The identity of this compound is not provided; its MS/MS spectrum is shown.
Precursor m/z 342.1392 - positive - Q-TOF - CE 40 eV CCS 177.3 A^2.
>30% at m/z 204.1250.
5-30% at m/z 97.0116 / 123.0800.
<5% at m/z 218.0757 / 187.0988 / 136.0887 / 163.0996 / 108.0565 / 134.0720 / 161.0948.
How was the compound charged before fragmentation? [M+H]+. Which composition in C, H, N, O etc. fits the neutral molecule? C17H19N5OS. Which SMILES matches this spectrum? Cc1cc(C)nc(-n2nc(C)cc2NC(=O)CCc2cccs2)n1.
